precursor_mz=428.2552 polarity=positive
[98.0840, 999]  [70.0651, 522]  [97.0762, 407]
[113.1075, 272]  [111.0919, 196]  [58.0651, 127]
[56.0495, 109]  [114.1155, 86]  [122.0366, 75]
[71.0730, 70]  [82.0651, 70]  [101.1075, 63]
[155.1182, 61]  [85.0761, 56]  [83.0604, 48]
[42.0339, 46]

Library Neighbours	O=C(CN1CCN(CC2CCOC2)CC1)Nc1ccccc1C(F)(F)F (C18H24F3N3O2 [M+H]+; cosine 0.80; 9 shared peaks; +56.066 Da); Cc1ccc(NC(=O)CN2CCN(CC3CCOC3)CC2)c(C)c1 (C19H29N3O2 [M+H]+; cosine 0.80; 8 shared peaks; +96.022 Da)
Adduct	[M+H]+
Formula	C24H33N3O4
Class	Phenol ethers / Anisoles
Smiles	COc1ccccc1OCC(O)CN1CCN(CC(=O)Nc2c(C)cccc2C)CC1
Name	ranolazine
Instrument	Orbitrap ID-X
Collision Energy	NCE 60%
